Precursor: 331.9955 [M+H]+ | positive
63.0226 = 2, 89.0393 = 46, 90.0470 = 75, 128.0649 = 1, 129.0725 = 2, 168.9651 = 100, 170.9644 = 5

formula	C12H14BrNO3S
smiles	C=CCNC(=O)CS(=O)(=O)Cc1ccc(Br)cc1
instrument	Bruker timsTOF Pro 2
collision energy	60 eV
ccs	160.6
